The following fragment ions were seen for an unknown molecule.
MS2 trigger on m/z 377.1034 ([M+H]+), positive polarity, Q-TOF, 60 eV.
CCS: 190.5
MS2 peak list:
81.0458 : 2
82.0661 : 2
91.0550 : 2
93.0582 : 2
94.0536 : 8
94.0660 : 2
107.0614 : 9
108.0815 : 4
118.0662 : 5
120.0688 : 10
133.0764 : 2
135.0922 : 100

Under [M+H]+, neutral M equals 377.1034 - 1.0073 = 376.0961 Da.
Accurate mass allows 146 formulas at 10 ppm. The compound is C15H16N6O4S (+2.0 ppm, 11 rings plus double bonds).
Given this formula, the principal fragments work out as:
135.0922 C8H11N2+, loss of C7H6N4O4S
120.0688 C7H8N2+, loss of C8H9N4O4S
118.0662 C8H8N+, loss of C7H9N5O4S
107.0614 C6H7N2+, loss of C9H10N4O4S
94.0536 C5H6N2+, loss of C10H11N4O4S
Substructures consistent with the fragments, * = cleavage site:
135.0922 *Cc1cn2c(n1)CCCC2
120.0688 *c1cn2c(n1)CCCC2
Top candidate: N-({5H,6H,7H,8H-imidazo[1,2-a]pyridin-2-yl}methyl)-2,4-dioxo-1H,2H,3H,4H-pyrido[2,3-d]pyrimidine-6-sulfonamide, C15H16N6O4S, SMILES O=c1[nH]c(=O)c2cc(S(=O)(=O)NCc3cn4c(n3)CCCC4)cnc2[nH]1
